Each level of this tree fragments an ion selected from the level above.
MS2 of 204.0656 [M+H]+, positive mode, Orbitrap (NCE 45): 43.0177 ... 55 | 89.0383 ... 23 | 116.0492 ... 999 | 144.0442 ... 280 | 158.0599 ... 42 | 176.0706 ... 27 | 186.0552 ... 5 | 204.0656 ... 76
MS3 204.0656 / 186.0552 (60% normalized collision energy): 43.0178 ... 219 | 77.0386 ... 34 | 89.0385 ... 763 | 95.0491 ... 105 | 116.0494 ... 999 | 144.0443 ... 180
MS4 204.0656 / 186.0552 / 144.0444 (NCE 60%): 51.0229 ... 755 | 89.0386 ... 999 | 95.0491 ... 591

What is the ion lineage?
C11H10NO3+, minus H2O gives C11H8NO2+, minus C2H2O gives C9H6NO+
Anyone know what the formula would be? C11H9NO3
SMILES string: Cc1oc(-c2ccccc2)nc1C(=O)O
